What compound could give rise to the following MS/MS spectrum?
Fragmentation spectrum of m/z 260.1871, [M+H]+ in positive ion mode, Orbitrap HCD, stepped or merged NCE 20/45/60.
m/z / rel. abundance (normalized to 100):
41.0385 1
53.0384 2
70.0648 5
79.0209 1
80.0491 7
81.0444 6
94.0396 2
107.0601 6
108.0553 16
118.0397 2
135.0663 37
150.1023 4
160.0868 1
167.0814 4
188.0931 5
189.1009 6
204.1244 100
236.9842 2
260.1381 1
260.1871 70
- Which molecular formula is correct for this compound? C14H21N5
- List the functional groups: pyrazole, pyrimidine
- Proposed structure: CC(C)(C)n1cc(Nc2ccnc(C(C)C)n2)cn1
